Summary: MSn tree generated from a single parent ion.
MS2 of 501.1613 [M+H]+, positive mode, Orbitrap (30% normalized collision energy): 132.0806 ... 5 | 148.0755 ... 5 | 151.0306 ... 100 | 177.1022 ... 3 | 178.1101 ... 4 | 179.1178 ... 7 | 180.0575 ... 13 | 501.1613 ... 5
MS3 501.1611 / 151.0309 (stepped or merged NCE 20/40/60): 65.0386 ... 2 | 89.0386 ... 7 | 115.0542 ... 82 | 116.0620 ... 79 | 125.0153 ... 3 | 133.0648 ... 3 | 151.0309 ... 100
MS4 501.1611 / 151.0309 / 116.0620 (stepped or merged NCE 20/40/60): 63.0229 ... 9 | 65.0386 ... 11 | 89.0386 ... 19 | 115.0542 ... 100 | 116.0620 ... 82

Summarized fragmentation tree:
C26H30ClN2O4S+, minus C17H22N2O4S gives C9H8Cl+, minus Cl gives C9H8+
Neutral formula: C26H29ClN2O4S
Resolved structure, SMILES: COc1ccc(S(=O)(=O)N(CCO)c2ccccc2CN(C)CC=Cc2ccc(Cl)cc2)cc1
Name: kn-93
